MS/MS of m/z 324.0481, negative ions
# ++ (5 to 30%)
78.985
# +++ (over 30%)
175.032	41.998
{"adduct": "[M-H]-", "formula": "C13H15N3O3S2", "groups": "sulfone; urea; benzene ring", "smiles": "CS(=O)(=O)CCNC(=O)Nc1cc(-c2ccccc2)ns1", "name": "3-(2-methanesulfonylethyl)-1-(3-phenyl-1,2-thiazol-5-yl)urea", "instrument": "Orbitrap ID-X", "collision_energy": "30% (normalized)"}
